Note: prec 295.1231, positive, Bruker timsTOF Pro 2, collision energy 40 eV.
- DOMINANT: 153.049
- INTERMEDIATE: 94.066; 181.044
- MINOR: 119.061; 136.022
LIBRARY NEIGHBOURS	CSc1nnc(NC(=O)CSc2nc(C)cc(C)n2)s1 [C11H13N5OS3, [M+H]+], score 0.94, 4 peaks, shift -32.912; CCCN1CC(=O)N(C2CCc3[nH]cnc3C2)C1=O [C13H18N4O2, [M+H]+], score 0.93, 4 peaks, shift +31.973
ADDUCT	[M+H]+
NEUTRAL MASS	294.1150
FORMULA	C13H18N4O2S
GROUPS	amide, thioether, pyrrolidine, pyrimidine
SMILES	c1c(C)nc(SCC(=O)N2CCCC2C(N)=O)nc1C
